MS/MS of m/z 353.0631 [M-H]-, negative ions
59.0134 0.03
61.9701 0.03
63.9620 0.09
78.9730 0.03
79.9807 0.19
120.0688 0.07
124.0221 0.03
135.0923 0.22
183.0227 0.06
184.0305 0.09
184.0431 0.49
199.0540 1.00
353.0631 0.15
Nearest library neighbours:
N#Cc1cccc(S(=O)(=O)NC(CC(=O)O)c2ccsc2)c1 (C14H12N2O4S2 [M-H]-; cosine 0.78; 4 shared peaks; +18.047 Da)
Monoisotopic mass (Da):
354.0708
Elemental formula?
C15H18N2O4S2
Label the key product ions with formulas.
199.0540 C8H11N2O2S-, 184.0431 C8H10NO2S-, 184.0305 C7H8N2O2S-, 79.9807 H2NO2S-, 63.9620 O2S-
What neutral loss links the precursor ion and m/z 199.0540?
C7H6O2S
Can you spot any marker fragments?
59.0134 = acetate or sugar cross-ring ion
Can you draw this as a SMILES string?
CN(C)c1cccc(S(=O)(=O)NC(CC(=O)O)c2cccs2)c1
Name:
3-[3-(dimethylamino)benzenesulfonamido]-3-(thiophen-2-yl)propanoic acid
Instrument:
Orbitrap ID-X
Collision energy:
stepped or merged NCE 20/30/60
